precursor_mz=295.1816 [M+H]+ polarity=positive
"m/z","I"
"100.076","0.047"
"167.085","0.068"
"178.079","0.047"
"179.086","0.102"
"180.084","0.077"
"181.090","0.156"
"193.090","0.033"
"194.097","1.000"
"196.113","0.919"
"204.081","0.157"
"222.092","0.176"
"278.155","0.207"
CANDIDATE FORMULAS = C16H23FN2O2 (-0.1 ppm), C17H27O2P (-1.8 ppm), C9H23FN8S (-2.4 ppm), C19H22N2O (+3.8 ppm); 14 CHNOPSFCl formulas within 10 ppm
FORMULA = C19H22N2O
FRAGMENTS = 278.155 C19H20NO+; 222.092 C15H12NO+; 204.081 C15H10N+; 196.113 C14H14N+; 194.097 C14H12N+
GROUPS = amide, primary amine, benzene ring
SMILES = NCCCCC(=O)N1CCc2cc(-c3ccccc3)ccc21
INSTRUMENT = Bruker timsTOF Pro 2
COLLISION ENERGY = 40 eV
CCS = 183.0
